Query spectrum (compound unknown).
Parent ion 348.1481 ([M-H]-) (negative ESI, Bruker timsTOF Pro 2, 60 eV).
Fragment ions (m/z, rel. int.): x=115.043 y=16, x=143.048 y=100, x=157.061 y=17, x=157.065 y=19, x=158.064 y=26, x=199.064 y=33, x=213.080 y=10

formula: C19H19N5O2
smiles: O=C(c1ccc(-c2ncn[nH]2)cc1)N1CCC(OCc2ccncc2)C1
